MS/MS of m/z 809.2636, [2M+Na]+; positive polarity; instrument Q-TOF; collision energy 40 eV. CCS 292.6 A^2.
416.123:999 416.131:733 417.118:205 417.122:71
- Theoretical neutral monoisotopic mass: 393.1358
- Molecular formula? C18H23N3O5S
